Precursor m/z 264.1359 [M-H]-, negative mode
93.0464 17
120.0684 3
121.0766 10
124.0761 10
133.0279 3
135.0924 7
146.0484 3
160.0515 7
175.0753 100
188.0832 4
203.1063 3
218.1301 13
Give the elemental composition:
C13H19N3O3
Give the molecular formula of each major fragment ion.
218.1301 C12H16N3O-, 188.0832 C10H10N3O-, 160.0515 C8H6N3O-, 121.0766 C7H9N2-
Annotated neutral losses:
CH2O2 (formic acid (or H2O + CO)) to 218.1301
What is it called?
2-{1-[4-(propan-2-yl)pyrimidin-5-yl]-N-propylformamido}acetic acid
Give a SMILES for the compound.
c1ncnc(C(C)C)c1C(=O)N(CCC)CC(=O)O
Instrument:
Bruker timsTOF Pro 2
CE:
40 eV
Collision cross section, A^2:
163.4
